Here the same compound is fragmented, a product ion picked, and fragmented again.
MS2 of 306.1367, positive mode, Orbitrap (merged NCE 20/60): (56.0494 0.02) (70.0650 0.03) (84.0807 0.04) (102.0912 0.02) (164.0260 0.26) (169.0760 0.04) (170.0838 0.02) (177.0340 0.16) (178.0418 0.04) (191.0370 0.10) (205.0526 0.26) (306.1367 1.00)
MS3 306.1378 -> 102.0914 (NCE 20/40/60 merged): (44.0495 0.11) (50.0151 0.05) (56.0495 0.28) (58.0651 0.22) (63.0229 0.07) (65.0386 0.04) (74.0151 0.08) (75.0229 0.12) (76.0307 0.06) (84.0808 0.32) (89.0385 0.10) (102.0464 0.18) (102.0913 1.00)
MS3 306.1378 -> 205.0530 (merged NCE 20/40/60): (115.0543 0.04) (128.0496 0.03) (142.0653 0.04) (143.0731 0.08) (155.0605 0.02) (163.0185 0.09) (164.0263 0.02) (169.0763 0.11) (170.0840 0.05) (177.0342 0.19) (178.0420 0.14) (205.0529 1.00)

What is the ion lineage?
C16H21ClN3O+ -(C11H9ClN2)-> C5H12NO+
C16H21ClN3O+ -(C5H11NO)-> C11H10ClN2+
1. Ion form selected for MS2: [M+H]+
2. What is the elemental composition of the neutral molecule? C16H20ClN3O
3. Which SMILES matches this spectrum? OCCCN1CCN(c2ccnc3cc(Cl)ccc23)CC1
